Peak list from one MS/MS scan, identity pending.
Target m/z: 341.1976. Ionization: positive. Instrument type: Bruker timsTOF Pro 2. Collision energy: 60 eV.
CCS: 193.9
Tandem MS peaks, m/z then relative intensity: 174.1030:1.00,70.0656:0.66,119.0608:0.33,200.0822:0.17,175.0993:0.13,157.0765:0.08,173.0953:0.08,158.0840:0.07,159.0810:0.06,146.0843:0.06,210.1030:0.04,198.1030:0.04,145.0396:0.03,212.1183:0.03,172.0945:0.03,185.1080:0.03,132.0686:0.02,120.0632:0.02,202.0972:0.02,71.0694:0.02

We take [M+H]+, so the intact neutral weighs 341.1976 - 1.0073 = 340.1903 Da.
Exam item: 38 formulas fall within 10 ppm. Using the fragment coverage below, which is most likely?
C19H24N4O2 +1.2 ppm, 95%
C9H22F2N10O2 +2.3 ppm, 87%
C12H21FN10O +5.7 ppm, 92%
Coverage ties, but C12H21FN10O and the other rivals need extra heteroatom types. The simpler C19H24N4O2 is right (+1.2 ppm; RDBE 10).
How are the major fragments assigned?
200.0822 C11H10N3O+, loss of C8H15NO
174.1030 C10H12N3+, loss of C9H13NO2
157.0765 C10H9N2+, loss of C9H16N2O2
119.0608 C7H7N2+, loss of C12H18N2O2
70.0656 C4H8N+, loss of C15H17N3O2; pyrrolinium (proline/pyrrolidine immonium)
Assigned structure C(=O)(CCC)N1CCCC1C(=O)Nc1ccc(-c2ncc(C)[nH]2)cc1; molecular formula C19H24N4O2.
Note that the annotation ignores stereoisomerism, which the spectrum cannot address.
